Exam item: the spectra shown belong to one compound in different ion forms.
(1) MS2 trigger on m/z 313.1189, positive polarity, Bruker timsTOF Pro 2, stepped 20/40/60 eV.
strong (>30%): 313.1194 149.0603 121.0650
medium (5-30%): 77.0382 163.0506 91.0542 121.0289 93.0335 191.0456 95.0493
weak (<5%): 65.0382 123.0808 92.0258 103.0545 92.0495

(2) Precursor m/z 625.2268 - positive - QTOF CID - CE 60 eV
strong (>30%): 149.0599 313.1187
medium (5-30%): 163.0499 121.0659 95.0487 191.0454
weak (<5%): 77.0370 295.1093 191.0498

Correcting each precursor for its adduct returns 312.1116 from 313.1189 as [M+H]+, 312.1098 from 625.2268 as [2M+H]+.
{"formula": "C17H16N2O4", "fragments": "from the [2M+H]+ precursor, 313.1187 C17H17N2O4+; 163.0499 C8H7N2O2+; 149.0599 C9H9O2+; 121.0659 C8H9O+; 95.0487 C6H7O+", "smiles": "C(=O)(Nc1ccc2c(c1)oc(=O)n2C)c1cccc(OCC)c1"}
